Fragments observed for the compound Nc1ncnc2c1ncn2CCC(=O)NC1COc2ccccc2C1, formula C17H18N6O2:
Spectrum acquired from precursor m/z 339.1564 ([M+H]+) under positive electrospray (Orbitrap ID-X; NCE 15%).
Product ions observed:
strong (>30%): 339.1559 [C17H19N6O2+]
medium (5-30%): 136.0617 [C5H6N5+] 190.0723 [C8H8N5O+]
weak (<5%): 204.1019 [C12H14NO2+]
